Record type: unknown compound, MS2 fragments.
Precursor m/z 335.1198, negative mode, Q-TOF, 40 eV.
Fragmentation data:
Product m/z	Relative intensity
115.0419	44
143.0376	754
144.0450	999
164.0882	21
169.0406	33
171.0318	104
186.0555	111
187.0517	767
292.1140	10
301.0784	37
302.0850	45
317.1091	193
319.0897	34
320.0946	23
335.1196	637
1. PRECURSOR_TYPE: [M-H]-
2. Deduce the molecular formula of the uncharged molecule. C20H17FN2O2
3. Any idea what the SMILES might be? C(=O)(c1c[nH]c2ccccc2c1=O)N1CCc2cc(F)ccc2C1C
